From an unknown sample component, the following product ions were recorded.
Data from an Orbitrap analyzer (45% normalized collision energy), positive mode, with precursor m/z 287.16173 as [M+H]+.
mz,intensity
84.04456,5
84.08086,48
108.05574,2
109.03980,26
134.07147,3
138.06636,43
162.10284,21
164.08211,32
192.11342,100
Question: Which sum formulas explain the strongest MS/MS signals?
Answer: 192.11342 C10H14N3O+; 138.06636 C6H8N3O+; 84.08086 C5H10N+
Question: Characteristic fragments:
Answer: 84.08086 = tetrahydropyridinium (piperidine type)
Question: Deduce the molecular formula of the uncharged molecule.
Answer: C14H18N6O
Question: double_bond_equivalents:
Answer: 9
Question: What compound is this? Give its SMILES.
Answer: Cc1cc(=O)[nH]c(N2CCCC(Nc3cnccn3)C2)n1
